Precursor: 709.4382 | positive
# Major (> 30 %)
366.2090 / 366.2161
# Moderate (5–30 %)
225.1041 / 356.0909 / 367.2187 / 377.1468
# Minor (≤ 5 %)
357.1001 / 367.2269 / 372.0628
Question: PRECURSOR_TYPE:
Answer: [2M+Na]+
Question: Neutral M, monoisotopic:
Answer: 343.2260
Question: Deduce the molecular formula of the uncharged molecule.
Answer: C20H29N3O2
Question: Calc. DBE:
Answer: 8
Question: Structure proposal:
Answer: CC(CNC(=O)N1CCOCC1CC1CC1)N1CCc2ccccc21
Question: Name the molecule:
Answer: 3-(cyclopropylmethyl)-N-[2-(2,3-dihydro-1H-indol-1-yl)propyl]morpholine-4-carboxamide
Question: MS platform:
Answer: Bruker timsTOF Pro 2
Question: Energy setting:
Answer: 40 eV
Question: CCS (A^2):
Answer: 258.9
